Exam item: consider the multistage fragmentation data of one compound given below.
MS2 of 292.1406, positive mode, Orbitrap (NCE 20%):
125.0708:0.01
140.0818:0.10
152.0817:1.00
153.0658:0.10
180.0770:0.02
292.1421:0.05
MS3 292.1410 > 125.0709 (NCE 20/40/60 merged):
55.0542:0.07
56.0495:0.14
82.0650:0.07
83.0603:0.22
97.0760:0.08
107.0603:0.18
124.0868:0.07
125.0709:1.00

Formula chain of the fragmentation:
C13H18N5O3+ -(C7H9N3O2)-> C6H9N2O+
1. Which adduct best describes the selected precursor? [M+H]+
2. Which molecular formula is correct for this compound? C13H17N5O3
3. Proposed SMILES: c1(=O)n(CC(=O)Nc2c(C)noc2C)nc2n1CCCC2
